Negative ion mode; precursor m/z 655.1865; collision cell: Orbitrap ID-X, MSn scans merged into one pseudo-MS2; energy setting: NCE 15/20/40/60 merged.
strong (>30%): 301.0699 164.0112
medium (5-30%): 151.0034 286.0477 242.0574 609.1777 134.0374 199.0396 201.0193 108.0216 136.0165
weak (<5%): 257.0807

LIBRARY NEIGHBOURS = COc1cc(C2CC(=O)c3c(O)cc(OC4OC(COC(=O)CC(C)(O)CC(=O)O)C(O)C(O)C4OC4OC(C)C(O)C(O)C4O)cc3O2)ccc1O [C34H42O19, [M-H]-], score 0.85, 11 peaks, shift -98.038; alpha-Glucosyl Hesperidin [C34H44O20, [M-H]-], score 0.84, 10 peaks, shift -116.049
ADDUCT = [M+HCOO]-
FORMULA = C28H34O15
CLASS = Phenylpropanoids and polyketides > Flavonoids > Flavonoid glycosides
SMILES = c12cc(OC3OC(COC4OC(C)C(O)C(O)C4O)C(O)C(O)C3O)cc(O)c1C(=O)CC(c1ccc(OC)c(O)c1)O2
NAME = hesperidin
MAIN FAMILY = Rutaceae
